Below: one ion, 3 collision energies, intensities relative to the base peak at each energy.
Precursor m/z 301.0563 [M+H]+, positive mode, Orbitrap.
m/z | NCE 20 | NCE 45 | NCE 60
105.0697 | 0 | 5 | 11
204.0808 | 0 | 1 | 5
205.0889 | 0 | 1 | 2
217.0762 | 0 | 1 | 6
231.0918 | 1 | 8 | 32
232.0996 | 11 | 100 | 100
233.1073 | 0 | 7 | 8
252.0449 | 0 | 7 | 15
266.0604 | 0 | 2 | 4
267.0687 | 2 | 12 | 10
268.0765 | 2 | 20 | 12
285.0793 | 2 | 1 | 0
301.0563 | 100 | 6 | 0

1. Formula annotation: C16H13ClN2S
2. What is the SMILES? Cc1ccccc1C1=NCC(=S)Nc2ccc(Cl)cc21
3. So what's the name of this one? 7-chloro-5-(2-methylphenyl)-1,3-dihydro-2H-1,4-benzodiazepine-2-thione
